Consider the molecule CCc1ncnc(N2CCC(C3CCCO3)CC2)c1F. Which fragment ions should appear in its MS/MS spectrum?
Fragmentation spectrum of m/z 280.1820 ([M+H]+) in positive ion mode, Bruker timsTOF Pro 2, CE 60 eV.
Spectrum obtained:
>30% | 112.044 [C5H5FN2+], 125.051 [C6H6FN2+], 126.059 [C6H7FN2+], 139.056, 142.078 [C6H9FN3+], 154.078 [C7H9FN3+]
5-30% | 180.094 [C9H11FN3+]
